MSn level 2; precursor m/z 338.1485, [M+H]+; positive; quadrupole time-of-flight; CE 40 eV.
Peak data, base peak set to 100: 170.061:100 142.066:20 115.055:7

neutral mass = 337.1402
formula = C17H18F3N3O
groups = amide, primary amine, benzene ring, pyridine, piperidine, trifluoromethyl
smiles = Cc1ccc2cccc(C(=O)N3CC(N)CCC3C(F)(F)F)c2n1
name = 1-(2-methylquinoline-8-carbonyl)-6-(trifluoromethyl)piperidin-3-amine
